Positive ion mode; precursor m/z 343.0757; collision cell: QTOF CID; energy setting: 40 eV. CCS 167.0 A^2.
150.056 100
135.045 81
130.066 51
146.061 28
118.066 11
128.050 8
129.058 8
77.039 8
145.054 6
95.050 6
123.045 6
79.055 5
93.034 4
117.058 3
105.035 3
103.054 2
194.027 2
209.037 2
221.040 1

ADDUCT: [M+H]+
CANDIDATE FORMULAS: C17H14N2O4S (+2.9 ppm), C9H18F4N2O3S2 (-3.1 ppm), C11H19O10P (-9.2 ppm); 113 CHNOPSFCl formulas within 10 ppm
FORMULA: C17H14N2O4S
FRAGMENTS: 150.056 C8H8NO2+; 135.045 C8H7O2+; 130.066 C9H8N+
SMILES: O=S(=O)(NCc1cccc2c1OCO2)c1cnc2ccccc2c1
NAME: N-[(1,3-dioxaindan-4-yl)methyl]quinoline-3-sulfonamide
